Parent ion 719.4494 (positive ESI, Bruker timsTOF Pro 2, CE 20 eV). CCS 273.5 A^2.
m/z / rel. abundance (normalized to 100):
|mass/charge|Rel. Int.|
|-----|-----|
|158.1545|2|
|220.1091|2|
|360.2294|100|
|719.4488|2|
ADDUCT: [2M+H]+
FORMULA: C20H29N3O3
SMILES: CC(C)CC1CC(NC(=O)Nc2cccc(C(=O)NC3CC3)c2)CCO1
